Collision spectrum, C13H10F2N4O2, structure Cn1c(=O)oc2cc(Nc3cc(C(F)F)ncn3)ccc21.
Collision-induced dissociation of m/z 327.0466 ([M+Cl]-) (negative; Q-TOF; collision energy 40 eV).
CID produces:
212.0500: 4, 227.0347: 3, 228.0427: 4, 228.0474: 6, 229.0530: 5 <C11H6FN4O->, 247.0470: 3, 255.0337: 5, 263.0793: 5, 275.0410: 82, 275.0731: 3 <C13H9F2N4O->, 276.0462: 100 <C12H6F2N4O2->, 291.0680: 43 <C13H9F2N4O2->
CCS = 231.9
